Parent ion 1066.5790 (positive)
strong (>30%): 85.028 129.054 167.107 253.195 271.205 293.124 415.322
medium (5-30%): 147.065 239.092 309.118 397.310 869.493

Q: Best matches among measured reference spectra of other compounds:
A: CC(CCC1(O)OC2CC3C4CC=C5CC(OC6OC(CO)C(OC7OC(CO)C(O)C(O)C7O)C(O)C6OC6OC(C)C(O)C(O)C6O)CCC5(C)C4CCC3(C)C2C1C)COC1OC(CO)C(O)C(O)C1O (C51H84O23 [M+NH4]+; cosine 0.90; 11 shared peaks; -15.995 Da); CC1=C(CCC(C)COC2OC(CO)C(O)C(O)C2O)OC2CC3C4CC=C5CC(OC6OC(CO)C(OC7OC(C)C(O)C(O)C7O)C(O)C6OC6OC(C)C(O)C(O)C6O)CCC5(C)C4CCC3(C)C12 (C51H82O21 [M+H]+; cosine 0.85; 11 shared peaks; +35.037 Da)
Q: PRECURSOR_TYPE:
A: [M+NH4]+
Q: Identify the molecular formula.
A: C51H84O22
Q: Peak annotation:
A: 293.124 C12H21O8+, 239.092 C12H15O5+, 147.065 C6H11O4+, 129.054 C6H9O3+, 85.028 C4H5O2+
Q: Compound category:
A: Steroidal glycosides
Q: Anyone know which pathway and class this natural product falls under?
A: Terpenoids > Steroids > Furostane steroids
Q: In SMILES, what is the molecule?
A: CC(CCC1(O)OC2CC3C4CC=C5CC(OC6OC(CO)C(OC7OC(C)C(O)C(O)C7O)C(O)C6OC6OC(C)C(O)C(O)C6O)CCC5(C)C4CCC3(C)C2C1C)COC1OC(CO)C(O)C(O)C1O
Q: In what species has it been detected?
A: Tribulus terrestris, Trigonella foenum-graecum, Asparagus officinalis, Dioscorea collettii and 20 more
Q: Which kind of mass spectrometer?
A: Orbitrap ID-X
Q: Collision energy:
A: NCE 20
